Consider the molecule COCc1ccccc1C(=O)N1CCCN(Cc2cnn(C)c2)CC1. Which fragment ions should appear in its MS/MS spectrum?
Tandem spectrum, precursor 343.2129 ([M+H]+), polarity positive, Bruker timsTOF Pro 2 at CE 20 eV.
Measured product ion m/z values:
95.0609/1.00
343.2141/0.59
247.1452/0.13
149.0606/0.09
311.1880/0.04
Collision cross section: 176.4
